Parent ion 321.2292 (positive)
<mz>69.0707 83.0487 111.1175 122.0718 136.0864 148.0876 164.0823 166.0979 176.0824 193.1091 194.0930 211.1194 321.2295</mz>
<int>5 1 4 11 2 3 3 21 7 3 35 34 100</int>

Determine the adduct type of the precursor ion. [M+H]+
Assigned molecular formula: C17H28N4O2
Assign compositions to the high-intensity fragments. 211.1194 C9H15N4O2+, 194.0930 C9H12N3O2+, 176.0824 C9H10N3O+, 166.0979 C8H12N3O+, 122.0718 C6H8N3+
Can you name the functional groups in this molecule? amide
Any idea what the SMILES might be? CC1(C)CCCCC1NC(=O)Cc1nnc(C2CCOCC2)[nH]1
Instrument: Bruker timsTOF Pro 2
Collision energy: 20/40/60 eV combined
Collision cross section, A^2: 189.8
